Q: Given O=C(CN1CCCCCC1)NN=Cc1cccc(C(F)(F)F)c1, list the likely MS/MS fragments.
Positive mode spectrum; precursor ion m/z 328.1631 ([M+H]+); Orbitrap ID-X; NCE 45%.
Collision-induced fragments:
+++ (> 30 %) | 112.1116 [C7H14N+]
++ (5–30 %) | 58.0648 [C3H8N+] / 146.0595 [C9H8NO+]
+ (≤ 5 %) | 96.0439 [C5H6NO+] / 97.0756 [C5H9N2+] / 232.0690
